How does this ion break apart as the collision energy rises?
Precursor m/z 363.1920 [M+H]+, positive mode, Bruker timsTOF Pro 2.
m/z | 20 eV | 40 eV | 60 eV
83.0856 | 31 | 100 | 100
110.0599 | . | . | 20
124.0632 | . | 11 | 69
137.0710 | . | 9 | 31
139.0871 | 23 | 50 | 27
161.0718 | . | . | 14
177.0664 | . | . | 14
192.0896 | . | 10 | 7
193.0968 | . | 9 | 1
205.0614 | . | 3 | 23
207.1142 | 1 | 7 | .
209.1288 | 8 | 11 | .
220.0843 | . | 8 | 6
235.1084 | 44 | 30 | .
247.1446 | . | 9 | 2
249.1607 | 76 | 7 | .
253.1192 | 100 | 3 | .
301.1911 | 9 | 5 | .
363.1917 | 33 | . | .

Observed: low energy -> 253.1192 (C12H17N2O4+) base peak; high energy -> 83.0856 (C6H11+) base peak.
Question: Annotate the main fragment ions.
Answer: 253.1192 C12H17N2O4+, 249.1607 C14H21N2O2+, 235.1084 C12H15N2O3+, 209.1288 C11H17N2O2+, 205.0614 C10H9N2O3+, 192.0896 C10H12N2O2+, 177.0664 C9H9N2O2+, 161.0718 C9H9N2O+
Question: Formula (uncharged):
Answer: C19H26N2O5
Question: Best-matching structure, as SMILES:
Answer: COc1ccc(NC(=O)C(C)(C)C(=O)O)cc1NC(=O)C1CCCCC1
Question: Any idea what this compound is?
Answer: 2-[(3-cyclohexaneamido-4-methoxyphenyl)carbamoyl]-2,2-dimethylacetic acid
